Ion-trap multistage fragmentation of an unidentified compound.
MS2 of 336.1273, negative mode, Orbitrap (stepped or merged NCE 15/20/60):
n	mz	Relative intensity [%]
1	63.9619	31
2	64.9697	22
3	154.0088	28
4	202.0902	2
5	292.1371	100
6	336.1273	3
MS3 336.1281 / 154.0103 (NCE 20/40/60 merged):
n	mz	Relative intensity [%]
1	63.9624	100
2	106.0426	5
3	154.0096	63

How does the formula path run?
C17H22NO4S-, minus C10H16NO2 gives C7H6O2S-
What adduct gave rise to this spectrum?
[M-H]-
Assigned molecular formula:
C17H23NO4S
Molecular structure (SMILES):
O=C(O)Cc1cccc(S(=O)(=O)N2CCC(C3CCCC3)C2)c1
